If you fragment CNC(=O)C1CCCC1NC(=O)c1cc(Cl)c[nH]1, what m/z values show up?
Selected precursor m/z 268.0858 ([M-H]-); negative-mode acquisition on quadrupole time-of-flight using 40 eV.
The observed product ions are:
98.9871 4 C4H2ClN-
99.9960 100 C4H3ClN-
110.0614 5 C6H8NO-
124.9912 9 C5H2ClN2-
126.9833 4 C5H2ClNO-
143.0019 35 C5H4ClN2O-
268.0875 3 C12H15ClN3O2-
